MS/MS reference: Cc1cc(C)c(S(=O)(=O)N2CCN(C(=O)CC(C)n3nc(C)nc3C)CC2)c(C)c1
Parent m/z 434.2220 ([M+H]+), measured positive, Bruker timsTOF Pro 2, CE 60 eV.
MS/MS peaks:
337.1573(3)
166.0985(4)
153.1035(4)
119.0864(100)
117.0707(5)
112.0764(5)
103.0550(3)
100.0761(8)
99.0682(7)
91.0549(14)
86.0605(10)
69.0338(7)
CCS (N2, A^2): 194.8
